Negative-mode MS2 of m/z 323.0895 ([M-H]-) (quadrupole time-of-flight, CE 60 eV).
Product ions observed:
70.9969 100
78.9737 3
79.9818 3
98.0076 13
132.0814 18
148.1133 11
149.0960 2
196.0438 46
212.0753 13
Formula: C15H20N2O2S2
Smiles: Cc1ncsc1CNS(=O)(=O)c1ccc(C(C)(C)C)cc1
